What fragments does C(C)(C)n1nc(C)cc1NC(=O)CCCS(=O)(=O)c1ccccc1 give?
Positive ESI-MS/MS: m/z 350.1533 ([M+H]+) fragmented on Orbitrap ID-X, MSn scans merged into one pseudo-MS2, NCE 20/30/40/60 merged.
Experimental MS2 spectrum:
|Peak m/z|RA|Ion|
|-----|-----|-----|
|350.1525|100|C17H24N3O3S+|
|77.0384|70|C6H5+|
|183.0473|58|C9H11O2S+|
|98.0711|57|C4H8N3+|
|141.0003|51|C6H5O2S+|
|95.0490|49||
|308.1063|37|C14H18N3O3S+|
|211.0423|35|C10H11O3S+|
